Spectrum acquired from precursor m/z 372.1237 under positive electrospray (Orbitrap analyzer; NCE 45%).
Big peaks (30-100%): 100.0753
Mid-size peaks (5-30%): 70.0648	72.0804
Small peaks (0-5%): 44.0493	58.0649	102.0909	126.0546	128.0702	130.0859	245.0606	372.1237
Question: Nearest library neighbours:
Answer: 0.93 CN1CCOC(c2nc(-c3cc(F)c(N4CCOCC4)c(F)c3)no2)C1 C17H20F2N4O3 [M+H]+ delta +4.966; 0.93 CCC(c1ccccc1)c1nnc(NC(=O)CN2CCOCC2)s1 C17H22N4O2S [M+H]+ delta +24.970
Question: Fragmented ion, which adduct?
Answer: [M+H]+
Question: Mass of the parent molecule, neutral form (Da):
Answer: 371.1167
Question: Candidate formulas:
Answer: C17H23Cl2N3O2 (-0.8 ppm), C13H18FN7O3S (-3.1 ppm), C15H22ClN5O2S (-5.0 ppm); 52 CHNOPSFCl formulas within 5 ppm
Question: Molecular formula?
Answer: C17H23Cl2N3O2
Question: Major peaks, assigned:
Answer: 245.0606 C11H15Cl2N2+, 100.0753 C5H10NO+, 72.0804 C4H10N+, 70.0648 C4H8N+
Question: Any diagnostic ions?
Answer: 100.0753 = methylene-morpholinium
Question: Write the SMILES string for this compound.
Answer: C1(C(=O)N2CCCN(c3ccc(Cl)c(Cl)c3)CC2)CN(C)CCO1
